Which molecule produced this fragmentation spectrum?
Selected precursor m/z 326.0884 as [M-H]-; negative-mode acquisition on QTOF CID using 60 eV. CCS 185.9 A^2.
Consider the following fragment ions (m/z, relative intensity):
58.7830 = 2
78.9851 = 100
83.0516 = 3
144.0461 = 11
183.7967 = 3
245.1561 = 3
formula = C15H21NO3S2
groups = amide; sulfone; thioether; benzene ring
smiles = CSCc1cccc(NC(=O)CS(=O)(=O)C2CCCC2)c1
